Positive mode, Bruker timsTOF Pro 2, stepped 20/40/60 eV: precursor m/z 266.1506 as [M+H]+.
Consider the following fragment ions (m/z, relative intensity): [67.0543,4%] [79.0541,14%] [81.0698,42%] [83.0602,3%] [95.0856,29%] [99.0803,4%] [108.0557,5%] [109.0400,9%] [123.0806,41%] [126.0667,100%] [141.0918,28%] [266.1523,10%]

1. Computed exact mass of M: 265.1426
2. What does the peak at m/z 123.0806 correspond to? C8H11O+
3. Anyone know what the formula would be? C13H19N3O3
4. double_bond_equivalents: 6
5. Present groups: amide, pyrimidine
6. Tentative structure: Cc1cc(NC(=O)CCC2CCC(C)O2)nc(=O)[nH]1
